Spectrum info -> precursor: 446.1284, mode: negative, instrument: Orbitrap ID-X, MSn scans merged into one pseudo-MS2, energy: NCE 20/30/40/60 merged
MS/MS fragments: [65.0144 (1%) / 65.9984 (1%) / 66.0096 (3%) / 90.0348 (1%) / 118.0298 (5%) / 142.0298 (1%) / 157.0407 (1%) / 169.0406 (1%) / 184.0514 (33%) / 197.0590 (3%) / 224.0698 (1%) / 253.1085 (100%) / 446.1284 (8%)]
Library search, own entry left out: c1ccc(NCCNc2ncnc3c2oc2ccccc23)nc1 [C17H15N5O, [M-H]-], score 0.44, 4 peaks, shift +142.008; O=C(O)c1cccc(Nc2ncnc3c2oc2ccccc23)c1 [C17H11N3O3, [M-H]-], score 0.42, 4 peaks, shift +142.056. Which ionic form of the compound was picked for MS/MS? [M-H]-. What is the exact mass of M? 447.1365. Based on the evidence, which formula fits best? C23H21N5O3S. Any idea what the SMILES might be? c12ccccc1oc1c(N3CCN(C(=S)NCc4ccc5c(c4)OCO5)CC3)ncnc12. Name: Amuvatinib.
